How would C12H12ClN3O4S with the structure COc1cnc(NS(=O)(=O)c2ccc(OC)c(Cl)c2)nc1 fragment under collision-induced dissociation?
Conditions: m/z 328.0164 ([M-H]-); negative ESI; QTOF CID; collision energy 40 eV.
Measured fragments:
over 30%:
204.973 234.008 244.980
5 to 30%:
111.000 151.991 166.004 179.001 193.005 206.013 208.028 229.957 249.032 312.995
up to 5%:
141.011 191.998 206.997
Collision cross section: 173.5
